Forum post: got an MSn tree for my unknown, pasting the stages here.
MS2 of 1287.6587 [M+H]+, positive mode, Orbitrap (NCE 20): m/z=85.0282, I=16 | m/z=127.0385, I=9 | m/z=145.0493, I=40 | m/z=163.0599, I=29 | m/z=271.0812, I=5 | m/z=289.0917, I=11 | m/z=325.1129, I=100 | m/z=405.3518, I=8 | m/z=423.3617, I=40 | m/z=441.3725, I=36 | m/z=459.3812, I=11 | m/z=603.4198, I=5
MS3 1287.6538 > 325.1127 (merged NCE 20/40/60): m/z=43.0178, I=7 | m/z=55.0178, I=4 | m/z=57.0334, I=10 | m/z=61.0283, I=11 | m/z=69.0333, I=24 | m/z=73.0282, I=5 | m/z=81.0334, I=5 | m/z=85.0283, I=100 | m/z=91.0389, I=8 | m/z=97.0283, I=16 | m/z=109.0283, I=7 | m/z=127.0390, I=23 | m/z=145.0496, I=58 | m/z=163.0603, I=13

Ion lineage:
C60H103O29+ -(C48H82O19)-> C12H21O10+
formula	C60H102O29
smiles	CC(CCC(OC1OC(COC2OC(CO)C(O)C(O)C2O)C(O)C(O)C1OC1OC(CO)C(O)C(O)C1O)C(C)(C)O)C1CCC2(C)C3CC=C4C(CCC(OC5OC(CO)C(OC6OC(CO)C(O)C(O)C6O)C(O)C5O)C4(C)C)C3(C)C(O)CC12C
name	Isomogroside V
